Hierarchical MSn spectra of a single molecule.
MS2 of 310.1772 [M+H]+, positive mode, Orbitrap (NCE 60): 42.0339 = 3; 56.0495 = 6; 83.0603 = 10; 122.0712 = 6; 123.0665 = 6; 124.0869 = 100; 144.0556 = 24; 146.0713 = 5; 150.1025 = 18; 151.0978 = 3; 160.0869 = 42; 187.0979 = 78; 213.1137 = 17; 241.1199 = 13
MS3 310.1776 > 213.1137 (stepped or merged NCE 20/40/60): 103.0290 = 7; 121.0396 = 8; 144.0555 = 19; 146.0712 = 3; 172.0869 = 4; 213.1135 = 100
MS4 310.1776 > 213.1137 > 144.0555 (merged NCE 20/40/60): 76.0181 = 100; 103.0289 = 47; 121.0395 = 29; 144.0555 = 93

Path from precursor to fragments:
C16H20N7+ -(C4H7N3)-> C12H13N4+ -(C4H7N)-> C8H6N3+
Formula: C16H19N7
Smiles: Cc1nc(N2CCN(c3nccn3C)CC2)c2ccncc2n1
